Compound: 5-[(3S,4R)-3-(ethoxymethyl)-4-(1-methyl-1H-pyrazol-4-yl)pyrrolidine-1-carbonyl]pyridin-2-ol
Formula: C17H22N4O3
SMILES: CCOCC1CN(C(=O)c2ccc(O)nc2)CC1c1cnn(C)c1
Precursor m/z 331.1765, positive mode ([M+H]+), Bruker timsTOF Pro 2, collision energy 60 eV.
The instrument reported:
over 30% | 94.0293 122.0246
5 to 30% | 66.0344 94.0656 95.0611 121.0770 135.0932
CCS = 182.5
